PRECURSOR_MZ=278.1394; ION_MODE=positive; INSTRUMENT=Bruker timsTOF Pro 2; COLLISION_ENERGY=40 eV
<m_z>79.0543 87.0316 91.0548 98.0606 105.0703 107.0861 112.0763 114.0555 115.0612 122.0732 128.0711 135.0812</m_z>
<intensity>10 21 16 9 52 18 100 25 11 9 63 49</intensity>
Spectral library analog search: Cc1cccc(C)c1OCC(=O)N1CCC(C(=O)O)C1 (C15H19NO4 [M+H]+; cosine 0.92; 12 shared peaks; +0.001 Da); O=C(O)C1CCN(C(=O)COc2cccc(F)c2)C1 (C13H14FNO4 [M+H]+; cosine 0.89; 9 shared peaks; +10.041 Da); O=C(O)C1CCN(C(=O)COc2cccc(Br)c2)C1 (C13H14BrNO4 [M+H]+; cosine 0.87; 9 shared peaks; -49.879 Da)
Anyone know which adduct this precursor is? [M+H]+
Which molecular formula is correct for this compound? C15H19NO4
Precursor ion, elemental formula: C15H20NO4+
Putative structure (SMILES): c1(C)cc(OCC(=O)N2CCC(C(=O)O)C2)ccc1C
